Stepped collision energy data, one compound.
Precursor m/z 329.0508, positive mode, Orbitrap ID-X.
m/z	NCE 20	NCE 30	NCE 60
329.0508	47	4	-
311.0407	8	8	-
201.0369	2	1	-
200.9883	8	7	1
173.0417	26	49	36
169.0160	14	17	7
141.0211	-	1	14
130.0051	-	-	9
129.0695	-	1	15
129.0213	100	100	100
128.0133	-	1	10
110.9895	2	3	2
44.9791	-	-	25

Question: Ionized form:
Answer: [M+H]+
Question: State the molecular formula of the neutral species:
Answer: C17H13ClN2OS
Question: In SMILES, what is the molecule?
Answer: O=C(CSc1ccc2ccccc2c1)Nc1ccc(Cl)cn1
Question: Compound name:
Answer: N-(5-chloro-2-pyridinyl)-2-(2-naphthylsulfanyl)acetamide
